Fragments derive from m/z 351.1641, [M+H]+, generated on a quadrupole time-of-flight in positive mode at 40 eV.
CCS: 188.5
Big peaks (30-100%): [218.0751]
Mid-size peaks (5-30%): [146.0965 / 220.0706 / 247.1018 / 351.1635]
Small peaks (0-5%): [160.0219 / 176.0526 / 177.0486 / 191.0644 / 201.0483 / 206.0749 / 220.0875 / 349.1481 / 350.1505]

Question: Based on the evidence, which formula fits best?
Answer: C20H22N4S
Question: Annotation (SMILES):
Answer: Nc1nc(CN2CCc3ccccc3C2)nc2sc3c(c12)CCCC3
